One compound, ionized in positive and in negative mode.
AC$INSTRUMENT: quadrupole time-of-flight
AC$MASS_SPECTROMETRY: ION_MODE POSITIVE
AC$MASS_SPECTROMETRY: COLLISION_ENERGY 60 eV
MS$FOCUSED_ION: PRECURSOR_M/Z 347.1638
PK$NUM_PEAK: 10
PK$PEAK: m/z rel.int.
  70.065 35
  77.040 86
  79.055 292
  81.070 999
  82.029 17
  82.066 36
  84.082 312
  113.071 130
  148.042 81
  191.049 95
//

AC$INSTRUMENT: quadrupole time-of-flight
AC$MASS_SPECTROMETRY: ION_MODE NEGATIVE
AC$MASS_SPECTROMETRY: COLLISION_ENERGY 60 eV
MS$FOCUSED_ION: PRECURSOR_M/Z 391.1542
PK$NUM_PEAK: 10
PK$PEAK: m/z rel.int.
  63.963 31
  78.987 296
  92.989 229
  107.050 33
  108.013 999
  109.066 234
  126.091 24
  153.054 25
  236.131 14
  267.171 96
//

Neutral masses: 346.1565 from 347.1638 as [M+H]+; 346.1560 from 391.1542 as [M+HCOO]-.
formula	C15H26N2O5S
fragments	from the [M+H]+ precursor, 148.042 C5H10NO2S+, 84.082 C5H10N+, 81.070 C6H9+, 79.055 C6H7+, 77.040 C6H5+
smiles	CN(C1CCN(C(=O)C2CCCC(C(=O)O)C2)CC1)S(C)(=O)=O
name	3-[4-(N-methylmethanesulfonamido)piperidine-1-carbonyl]cyclohexane-1-carboxylic acid
